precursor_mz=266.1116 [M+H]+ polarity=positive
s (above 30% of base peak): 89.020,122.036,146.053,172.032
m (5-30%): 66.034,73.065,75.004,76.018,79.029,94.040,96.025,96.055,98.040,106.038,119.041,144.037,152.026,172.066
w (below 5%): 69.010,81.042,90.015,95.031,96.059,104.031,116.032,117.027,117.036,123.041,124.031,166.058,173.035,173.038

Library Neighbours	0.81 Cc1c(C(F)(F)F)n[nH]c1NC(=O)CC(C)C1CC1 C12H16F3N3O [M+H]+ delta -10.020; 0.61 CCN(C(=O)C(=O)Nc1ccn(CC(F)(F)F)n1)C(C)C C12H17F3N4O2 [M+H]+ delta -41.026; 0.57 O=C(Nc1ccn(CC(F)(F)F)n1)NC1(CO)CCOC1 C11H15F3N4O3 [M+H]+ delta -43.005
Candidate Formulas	C10H14F3N3O2 (+1.9 ppm), C7H15F4N3O3 (-2.4 ppm), C5H15ClF3N7 (+5.2 ppm), C13H13F2N3O (+6.2 ppm), C10H17F2N3OS (-6.5 ppm); 14 CHNOPSFCl formulas within 10 ppm
Formula	C10H14F3N3O2
Fragments	152.026 C6H3FN3O+, 144.037 C5H4F2N3+, 106.038 C5H4N3+, 96.055 C4H6N3+, 94.040 C4H4N3+, 79.029 C4H3N2+, 73.065 C4H9O+, 66.034 C4H4N+
Smiles	CCC(OC)C(=O)Nc1[nH]nc(C(F)(F)F)c1C
Instrument	Bruker timsTOF Pro 2
Collision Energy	60 eV
Ccs	153.6
